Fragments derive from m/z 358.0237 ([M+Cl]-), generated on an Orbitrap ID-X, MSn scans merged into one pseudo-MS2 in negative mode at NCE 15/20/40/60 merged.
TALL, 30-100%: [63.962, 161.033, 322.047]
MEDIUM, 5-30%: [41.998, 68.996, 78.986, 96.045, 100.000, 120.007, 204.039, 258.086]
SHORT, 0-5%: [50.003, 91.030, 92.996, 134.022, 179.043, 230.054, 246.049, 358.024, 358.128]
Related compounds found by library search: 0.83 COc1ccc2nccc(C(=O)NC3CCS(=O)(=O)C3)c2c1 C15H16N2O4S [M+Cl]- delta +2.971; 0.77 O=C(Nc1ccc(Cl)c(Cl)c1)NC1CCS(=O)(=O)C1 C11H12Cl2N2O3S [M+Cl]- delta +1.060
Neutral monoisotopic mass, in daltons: 323.0551
Formula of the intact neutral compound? C11H12F3N3O3S
Translate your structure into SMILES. C1CC(NC(=O)c2cc(C(F)(F)F)nc(C)n2)CS1(=O)=O
